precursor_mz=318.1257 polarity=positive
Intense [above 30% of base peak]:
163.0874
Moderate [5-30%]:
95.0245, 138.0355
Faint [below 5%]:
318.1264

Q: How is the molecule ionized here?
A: [M+H]+
Q: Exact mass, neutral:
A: 317.1176
Q: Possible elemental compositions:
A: C9H16FN9OS (+0.5 ppm), C16H16FN3O3 (+2.7 ppm), C15H21ClFNO3 (-3.1 ppm); 51 CHNOPSFCl formulas within 10 ppm
Q: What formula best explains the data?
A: C16H16FN3O3
Q: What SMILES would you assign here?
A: O=C(O)c1ccc(F)c(NC(=O)c2ccn(C3CCCC3)n2)c1
Q: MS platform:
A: Bruker timsTOF Pro 2
Q: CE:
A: 20 eV
Q: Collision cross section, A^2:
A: 178.0
